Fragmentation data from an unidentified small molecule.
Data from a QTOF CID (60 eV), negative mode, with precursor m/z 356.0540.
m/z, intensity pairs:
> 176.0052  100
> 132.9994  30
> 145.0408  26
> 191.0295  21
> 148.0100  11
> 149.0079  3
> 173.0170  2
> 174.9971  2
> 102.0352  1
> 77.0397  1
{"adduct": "[M-H]-", "formula": "C17H15N3O2S2", "smiles": "c1cccc(SC)c1C(=O)Nc1nc(-c2cccc(OC)c2)ns1", "name": "N-[3-(3-methoxyphenyl)-1,2,4-thiadiazol-5-yl]-2-(methylsulfanyl)benzamide"}
